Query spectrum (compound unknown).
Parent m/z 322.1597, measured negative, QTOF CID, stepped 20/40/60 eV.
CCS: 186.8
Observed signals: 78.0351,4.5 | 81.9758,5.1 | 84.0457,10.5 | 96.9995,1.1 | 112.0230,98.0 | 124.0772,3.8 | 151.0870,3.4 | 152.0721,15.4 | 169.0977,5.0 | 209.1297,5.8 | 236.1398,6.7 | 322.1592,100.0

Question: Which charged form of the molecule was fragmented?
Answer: [M-H]-
Question: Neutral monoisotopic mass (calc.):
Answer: 323.1667
Question: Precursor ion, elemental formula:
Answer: C16H24N3O2S-
Question: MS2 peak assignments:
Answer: 209.1297 C11H17N2O2-, 169.0977 C8H13N2O2-, 152.0721 C8H10NO2-, 112.0230 C5H6NS-, 84.0457 C4H6NO-
Question: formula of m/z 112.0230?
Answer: C5H6NS-
Question: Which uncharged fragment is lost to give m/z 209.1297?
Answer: C5H7NS
Question: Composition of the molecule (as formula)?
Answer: C16H25N3O2S
Question: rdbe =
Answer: 6
Question: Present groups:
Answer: amide; thiazole
Question: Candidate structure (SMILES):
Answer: Cc1nc(C(C)(C)NC(=O)CCCNC(=O)C2CC2)sc1C
